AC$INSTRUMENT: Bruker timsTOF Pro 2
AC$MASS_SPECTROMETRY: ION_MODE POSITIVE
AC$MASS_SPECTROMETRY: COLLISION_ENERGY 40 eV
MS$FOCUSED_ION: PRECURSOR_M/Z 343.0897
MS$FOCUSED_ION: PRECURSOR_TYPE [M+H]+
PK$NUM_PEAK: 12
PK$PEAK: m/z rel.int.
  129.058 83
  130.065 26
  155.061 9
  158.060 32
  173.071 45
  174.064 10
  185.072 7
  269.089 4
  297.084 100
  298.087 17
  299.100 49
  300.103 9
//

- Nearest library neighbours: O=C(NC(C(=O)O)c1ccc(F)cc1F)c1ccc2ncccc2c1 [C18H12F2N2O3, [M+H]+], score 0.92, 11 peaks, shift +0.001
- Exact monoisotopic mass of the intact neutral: 342.0816
- Give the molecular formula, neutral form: C18H12F2N2O3
- Fragmentation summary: 299.100 C17H13F2N2O+, 297.084 C17H11F2N2O+, 129.058 C9H7N+
- Deduced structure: O=C(O)C(NC(=O)c1ccc2ncccc2c1)c1ccc(F)c(F)c1
